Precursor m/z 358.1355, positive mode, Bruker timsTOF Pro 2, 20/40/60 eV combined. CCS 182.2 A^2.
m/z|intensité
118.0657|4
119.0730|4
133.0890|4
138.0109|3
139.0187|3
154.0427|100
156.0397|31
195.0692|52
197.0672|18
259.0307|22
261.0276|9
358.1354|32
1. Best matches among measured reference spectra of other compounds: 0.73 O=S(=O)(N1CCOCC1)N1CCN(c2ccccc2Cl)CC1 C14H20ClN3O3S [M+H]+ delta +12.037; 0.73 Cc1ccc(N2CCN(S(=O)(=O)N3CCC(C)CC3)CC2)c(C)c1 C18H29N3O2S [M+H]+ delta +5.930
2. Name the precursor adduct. [M+H]+
3. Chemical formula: C16H24ClN3O2S
4. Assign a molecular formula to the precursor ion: C16H25ClN3O2S+
5. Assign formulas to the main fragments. 259.0307 C10H12ClN2O2S+; 195.0692 C10H12ClN2+; 118.0657 C8H8N+
6. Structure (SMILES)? CC1CCN(S(=O)(=O)N2CCN(c3ccc(Cl)cc3)CC2)CC1
7. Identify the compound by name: 1-(4-chlorophenyl)-4-[(4-methylpiperidin-1-yl)sulfonyl]piperazine
